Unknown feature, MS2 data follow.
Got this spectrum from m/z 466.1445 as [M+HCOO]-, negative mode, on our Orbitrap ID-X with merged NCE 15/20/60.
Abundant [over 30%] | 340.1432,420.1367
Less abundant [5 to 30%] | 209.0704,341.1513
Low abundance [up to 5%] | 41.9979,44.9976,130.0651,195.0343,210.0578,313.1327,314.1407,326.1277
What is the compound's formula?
C23H23N3O3S
Which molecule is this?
1-(methylsulfonyl)-N-[4-(pyridin-4-ylmethyl)phenyl]-1,2,3,4-tetrahydroquinoline-6-carboxamide
Structure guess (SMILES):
CS(=O)(=O)N1CCCc2cc(C(=O)Nc3ccc(Cc4ccncc4)cc3)ccc21
